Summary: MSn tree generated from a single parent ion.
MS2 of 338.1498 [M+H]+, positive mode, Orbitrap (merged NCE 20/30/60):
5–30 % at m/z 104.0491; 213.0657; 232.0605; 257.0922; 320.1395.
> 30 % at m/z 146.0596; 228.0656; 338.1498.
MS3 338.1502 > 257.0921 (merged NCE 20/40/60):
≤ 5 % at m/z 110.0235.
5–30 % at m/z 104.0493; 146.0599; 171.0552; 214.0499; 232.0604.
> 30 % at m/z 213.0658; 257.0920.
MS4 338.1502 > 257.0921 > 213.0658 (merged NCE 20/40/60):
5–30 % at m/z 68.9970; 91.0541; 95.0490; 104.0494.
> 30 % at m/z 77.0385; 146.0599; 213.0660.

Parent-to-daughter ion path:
C19H20N3O3+ -(C5H7N)-> C14H13N2O3+ -(C2H4O)-> C12H9N2O2+
- Give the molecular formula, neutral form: C19H19N3O3
- Putative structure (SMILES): COc1cc(=O)n(-c2ccccc2)cc1C(=O)NCCn1cccc1
